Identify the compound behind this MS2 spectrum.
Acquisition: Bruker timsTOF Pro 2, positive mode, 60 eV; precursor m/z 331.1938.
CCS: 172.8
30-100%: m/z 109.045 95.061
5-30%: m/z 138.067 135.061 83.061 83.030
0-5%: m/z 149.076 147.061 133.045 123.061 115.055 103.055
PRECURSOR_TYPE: [M+H]+
Determine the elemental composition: C18H23FN4O
Which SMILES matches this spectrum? Cn1cc(CNC(=O)N2CCC(Cc3cccc(F)c3)CC2)cn1
